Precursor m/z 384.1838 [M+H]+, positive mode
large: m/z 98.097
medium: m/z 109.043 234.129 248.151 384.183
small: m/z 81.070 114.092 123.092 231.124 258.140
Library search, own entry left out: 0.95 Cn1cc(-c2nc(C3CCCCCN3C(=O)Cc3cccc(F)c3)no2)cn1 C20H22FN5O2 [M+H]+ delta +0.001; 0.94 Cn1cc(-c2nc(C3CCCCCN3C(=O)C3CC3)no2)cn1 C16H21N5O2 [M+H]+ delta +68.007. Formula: C20H22FN5O2. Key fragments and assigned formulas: 248.151 C12H18N5O+; 234.129 C14H17FNO+; 98.097 C6H12N+. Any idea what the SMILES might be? Cn1cc(-c2nc(C3CCCCCN3C(=O)Cc3ccccc3F)no2)cn1. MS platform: Bruker timsTOF Pro 2. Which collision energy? 20/40/60 eV combined. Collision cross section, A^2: 188.8.
